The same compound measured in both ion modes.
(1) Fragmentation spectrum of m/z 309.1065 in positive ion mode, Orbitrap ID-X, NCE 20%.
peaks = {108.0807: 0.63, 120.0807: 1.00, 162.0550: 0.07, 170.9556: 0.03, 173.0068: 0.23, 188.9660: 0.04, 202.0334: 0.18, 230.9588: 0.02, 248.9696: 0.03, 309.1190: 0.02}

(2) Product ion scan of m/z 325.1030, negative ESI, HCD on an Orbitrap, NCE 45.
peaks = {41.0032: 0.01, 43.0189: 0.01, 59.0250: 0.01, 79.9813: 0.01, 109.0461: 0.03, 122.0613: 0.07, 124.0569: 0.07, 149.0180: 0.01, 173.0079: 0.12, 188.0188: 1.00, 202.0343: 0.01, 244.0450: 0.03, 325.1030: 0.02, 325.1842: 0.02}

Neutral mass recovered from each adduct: 326.1098 from 309.1065 as [M+H-H2O]+; 326.1103 from 325.1030 as [M-H]-.
formula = C15H19FN2O3S
fragments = from the [M-H]- precursor, 188.0188 C7H7FNO2S-; 173.0079 C7H6FO2S-; 122.0613 C7H8NO-; 109.0461 C7H6F-
smiles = Cc1cc(S(=O)(=O)NCCC(O)c2cccn2C)ccc1F
